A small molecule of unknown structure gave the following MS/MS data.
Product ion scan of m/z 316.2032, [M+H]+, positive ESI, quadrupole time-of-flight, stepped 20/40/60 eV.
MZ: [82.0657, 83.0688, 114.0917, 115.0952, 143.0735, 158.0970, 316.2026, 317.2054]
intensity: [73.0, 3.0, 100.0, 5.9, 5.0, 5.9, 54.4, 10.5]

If [M+H]+ is correct, the neutral compound is 316.2032 - 1.0073 = 315.1959 Da.
Formula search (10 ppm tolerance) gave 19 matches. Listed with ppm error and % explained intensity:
C15H26FN3O3 +0.3 ppm, 85%
C18H25N3O2 +4.0 ppm, 90%
C11H22FN9O +8.8 ppm, 88%
Most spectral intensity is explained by C18H25N3O2; it sits at +4.0 ppm with RDBE 8.
Candidate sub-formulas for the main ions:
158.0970 C11H12N+, loss of C7H14N2O2
143.0735 C10H9N+, loss of C8H17N2O2
114.0917 C6H12NO+, loss of C12H14N2O
82.0657 C5H8N+, loss of C13H18N2O2
Explained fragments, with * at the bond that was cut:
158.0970 *CCc1c[nH]c2cccc(C)c12
143.0735 *Cc1c[nH]c2cccc(C)c12
114.0917 *C1CC(OC)CN1C
82.0657 *C1CC(*)N(C)C1
Best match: (2S,4S)-4-methoxy-1-methyl-N-[2-(4-methyl-1H-indol-3-yl)ethyl]pyrrolidine-2-carboxamide (C18H25N3O2), SMILES C(=O)(NCCc1c[nH]c2cccc(C)c12)C1CC(OC)CN1C
